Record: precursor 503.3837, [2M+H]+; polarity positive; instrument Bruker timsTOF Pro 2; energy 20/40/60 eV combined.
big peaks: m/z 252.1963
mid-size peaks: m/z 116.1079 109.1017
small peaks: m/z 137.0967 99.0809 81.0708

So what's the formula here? C15H25NO2. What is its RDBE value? 4. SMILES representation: O=C(NC1CCCOCC1)C1CC2CCC1CC2.
